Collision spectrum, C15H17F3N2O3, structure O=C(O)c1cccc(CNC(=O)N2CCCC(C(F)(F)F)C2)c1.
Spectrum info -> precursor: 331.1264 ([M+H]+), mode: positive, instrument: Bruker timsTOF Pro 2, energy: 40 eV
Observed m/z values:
97.046 16
117.052 27 C6H7F2+
135.045 82
152.069 17 C8H10NO2+
154.085 55 C6H11F3N+
160.040 100
180.064 31 C7H9F3NO+
313.117 15 C15H16F3N2O2+
CCS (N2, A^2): 171.2
